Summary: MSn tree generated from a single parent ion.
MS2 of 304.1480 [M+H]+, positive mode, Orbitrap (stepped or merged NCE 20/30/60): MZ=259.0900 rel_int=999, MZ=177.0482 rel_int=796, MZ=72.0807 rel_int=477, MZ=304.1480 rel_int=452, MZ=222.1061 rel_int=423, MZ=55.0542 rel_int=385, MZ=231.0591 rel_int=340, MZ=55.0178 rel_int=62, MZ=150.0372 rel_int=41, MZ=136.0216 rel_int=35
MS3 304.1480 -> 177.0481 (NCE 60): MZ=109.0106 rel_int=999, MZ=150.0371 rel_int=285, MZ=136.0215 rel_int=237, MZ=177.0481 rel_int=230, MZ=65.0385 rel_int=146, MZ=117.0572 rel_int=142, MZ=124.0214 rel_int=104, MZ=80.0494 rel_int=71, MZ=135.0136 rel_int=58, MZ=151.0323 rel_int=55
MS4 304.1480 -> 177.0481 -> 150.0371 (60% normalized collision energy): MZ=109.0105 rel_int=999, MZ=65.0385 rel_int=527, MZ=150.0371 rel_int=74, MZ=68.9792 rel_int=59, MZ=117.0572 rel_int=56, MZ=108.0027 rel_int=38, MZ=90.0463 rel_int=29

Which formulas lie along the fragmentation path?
C16H22N3OS+ -(C7H13NO)-> C9H9N2S+ -(CHN)-> C8H8NS+
1. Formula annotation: C16H21N3OS
2. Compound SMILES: CN(C)CCN(C(=O)C1CCC1)c1nc2ccccc2s1
